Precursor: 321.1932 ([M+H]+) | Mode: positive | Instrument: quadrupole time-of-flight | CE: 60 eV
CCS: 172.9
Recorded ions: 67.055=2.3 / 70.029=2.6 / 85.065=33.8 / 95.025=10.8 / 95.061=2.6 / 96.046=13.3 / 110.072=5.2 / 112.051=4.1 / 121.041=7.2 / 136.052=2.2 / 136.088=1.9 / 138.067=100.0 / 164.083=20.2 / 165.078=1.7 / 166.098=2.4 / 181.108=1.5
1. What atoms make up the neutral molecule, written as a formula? C16H24N4O3
2. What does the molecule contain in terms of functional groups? amide, aniline nitrogen, piperazine, pyrimidine
3. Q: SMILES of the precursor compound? CCOc1ccnc(N2CCN(C(=O)C3CCCCO3)CC2)n1
4. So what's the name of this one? 4-ethoxy-2-[4-(oxane-2-carbonyl)piperazin-1-yl]pyrimidine
